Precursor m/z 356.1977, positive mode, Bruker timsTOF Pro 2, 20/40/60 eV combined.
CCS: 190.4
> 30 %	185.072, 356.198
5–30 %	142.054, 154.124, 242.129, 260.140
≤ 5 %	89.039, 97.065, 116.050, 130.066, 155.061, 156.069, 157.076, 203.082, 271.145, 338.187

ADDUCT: [M+H]+
FORMULA: C20H25N3O3
SMILES: Cc1cc(C(=O)N2CC(C)OC3(CCOCC3)C2)nn1-c1ccccc1
